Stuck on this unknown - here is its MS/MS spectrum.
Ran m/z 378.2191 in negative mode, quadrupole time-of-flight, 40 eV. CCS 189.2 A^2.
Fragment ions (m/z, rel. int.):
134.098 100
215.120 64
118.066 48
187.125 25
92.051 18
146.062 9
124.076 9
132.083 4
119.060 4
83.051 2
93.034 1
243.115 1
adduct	[M-H]-
neutral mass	379.2260
precursor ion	C23H28N3O2-
fragments	215.120 C13H15N2O-; 134.098 C9H12N-; 118.066 C8H8N-
formula	C23H29N3O2
rdbe	11
groups	amide, tertiary amine, benzene ring, piperidine
smiles	C(=O)(Nc1ccccc1)C1CCCN(CC(=O)N(c2ccccc2)C(C)C)C1
